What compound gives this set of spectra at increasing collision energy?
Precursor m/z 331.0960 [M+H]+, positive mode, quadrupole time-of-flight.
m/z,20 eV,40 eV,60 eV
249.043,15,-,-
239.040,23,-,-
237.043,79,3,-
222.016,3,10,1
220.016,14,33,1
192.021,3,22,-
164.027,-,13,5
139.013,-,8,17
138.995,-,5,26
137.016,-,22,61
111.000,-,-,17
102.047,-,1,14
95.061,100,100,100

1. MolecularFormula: C16H15ClN4O2
2. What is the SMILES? c1(Cl)ccc(-c2nc(CC(=O)NCc3c[nH]nc3C)co2)cc1
3. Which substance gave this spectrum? 2-[2-(4-chlorophenyl)-1,3-oxazol-4-yl]-N-[(3-methyl-1H-pyrazol-4-yl)methyl]acetamide
